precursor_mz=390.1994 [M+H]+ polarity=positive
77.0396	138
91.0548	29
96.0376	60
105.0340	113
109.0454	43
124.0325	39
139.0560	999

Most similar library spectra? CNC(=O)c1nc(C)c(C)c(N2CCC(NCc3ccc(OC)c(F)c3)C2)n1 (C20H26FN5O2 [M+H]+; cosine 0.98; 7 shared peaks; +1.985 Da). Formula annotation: C21H25F2N3O2. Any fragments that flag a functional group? 91.0548 = benzyl/tropylium. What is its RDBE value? 10. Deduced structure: COc1ccc(CNCCC(=O)N2CCN(c3ccc(F)cc3)CC2)cc1F. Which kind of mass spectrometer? Bruker timsTOF Pro 2. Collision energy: 60 eV. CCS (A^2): 200.4.
